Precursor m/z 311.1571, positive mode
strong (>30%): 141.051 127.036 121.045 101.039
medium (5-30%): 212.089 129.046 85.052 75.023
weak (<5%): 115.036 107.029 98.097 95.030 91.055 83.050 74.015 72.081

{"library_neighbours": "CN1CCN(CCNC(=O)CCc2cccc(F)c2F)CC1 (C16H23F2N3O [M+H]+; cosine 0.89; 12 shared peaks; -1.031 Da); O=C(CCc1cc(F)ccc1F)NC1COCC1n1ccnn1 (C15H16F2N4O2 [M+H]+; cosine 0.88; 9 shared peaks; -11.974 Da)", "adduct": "[M+H]+", "formula": "C16H20F2N2O2", "precursor_ion": "C16H21F2N2O2+", "fragments": "127.036 C7H5F2+, 121.045 C8H6F+, 101.039 C8H5+", "groups": "amide, lactam, benzene ring, piperazine, aryl fluoride", "smiles": "CC(C)C1C(=O)NCCN1C(=O)CCc1cc(F)ccc1F", "instrument": "Bruker timsTOF Pro 2", "collision_energy": "60 eV", "ccs": "167.3"}
